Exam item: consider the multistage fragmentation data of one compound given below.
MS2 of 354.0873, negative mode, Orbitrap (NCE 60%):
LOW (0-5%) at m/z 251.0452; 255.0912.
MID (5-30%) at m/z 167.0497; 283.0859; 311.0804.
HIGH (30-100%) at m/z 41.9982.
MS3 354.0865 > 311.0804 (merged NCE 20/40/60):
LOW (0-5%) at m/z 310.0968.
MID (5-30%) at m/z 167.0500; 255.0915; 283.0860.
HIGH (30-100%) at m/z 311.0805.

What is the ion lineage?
C21H12N3O3- -(CHNO)-> C20H11N2O2-
- Adduct: [M-H]-
- Identify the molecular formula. C21H13N3O3
- Structure, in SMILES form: O=C1Nc2ccccc2-c2nc3ccccc3c(=O)n2-c2c(O)cccc21
